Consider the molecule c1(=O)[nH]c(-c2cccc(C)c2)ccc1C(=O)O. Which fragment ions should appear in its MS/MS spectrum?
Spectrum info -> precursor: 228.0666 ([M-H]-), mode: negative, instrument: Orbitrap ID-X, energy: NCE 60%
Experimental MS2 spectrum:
```
184.0760 -- 1000 "C12H10NO-"
41.9981 -- 896 "CNO-"
115.0548 -- 423
156.0811 -- 93 "C11H10N-"
50.0031 -- 42
183.0682 -- 42 "C12H9NO-"
92.0137 -- 42 "C5H2NO-"
41.0029 -- 42
129.0704 -- 30
130.0655 -- 27
67.0184 -- 25
```
